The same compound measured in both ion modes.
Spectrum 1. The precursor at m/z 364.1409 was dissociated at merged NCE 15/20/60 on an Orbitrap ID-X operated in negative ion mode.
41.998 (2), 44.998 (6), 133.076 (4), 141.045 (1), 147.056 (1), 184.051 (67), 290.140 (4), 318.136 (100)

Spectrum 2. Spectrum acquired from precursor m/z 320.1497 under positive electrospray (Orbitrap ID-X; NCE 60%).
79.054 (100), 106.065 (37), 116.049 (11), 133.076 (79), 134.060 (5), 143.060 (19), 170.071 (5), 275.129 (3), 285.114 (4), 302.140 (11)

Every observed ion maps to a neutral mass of 319.1427 from 364.1409 as [M+HCOO]-, 319.1424 from 320.1497 as [M+H]+.
{"formula": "C18H17N5O", "fragments": "from the [M+HCOO]- precursor, 318.136 C18H16N5O-, 290.140 C17H16N5-, 184.051 C10H6N3O-, 133.076 C8H9N2-", "smiles": "O=C(Nc1cccc(-c2ccn[nH]2)c1)c1ncnc2c1CCCC2"}
